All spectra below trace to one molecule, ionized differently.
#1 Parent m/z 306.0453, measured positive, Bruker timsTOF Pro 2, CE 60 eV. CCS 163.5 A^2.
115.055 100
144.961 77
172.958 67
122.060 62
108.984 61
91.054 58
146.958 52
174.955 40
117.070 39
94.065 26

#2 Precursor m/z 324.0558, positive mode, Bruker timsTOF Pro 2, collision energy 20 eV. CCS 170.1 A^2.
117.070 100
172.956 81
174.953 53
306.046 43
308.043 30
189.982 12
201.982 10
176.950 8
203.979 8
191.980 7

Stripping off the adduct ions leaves 323.0486 from 306.0453 as [M+H-H2O]+, 323.0485 from 324.0558 as [M+H]+.
{"formula": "C16H15Cl2NO2", "fragments": "from the [M+H]+ precursor, 306.046 C16H14Cl2NO+, 201.982 C8H6Cl2NO+, 189.982 C7H6Cl2NO+, 172.956 C7H3Cl2O+, 117.070 C9H9+", "smiles": "O=C(NCC(O)Cc1ccccc1)c1c(Cl)cccc1Cl"}
